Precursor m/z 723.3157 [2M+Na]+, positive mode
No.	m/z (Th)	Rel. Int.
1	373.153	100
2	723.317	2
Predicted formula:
C21H22N2O3
MS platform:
Bruker timsTOF Pro 2
Which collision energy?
20 eV
Collision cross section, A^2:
261.2
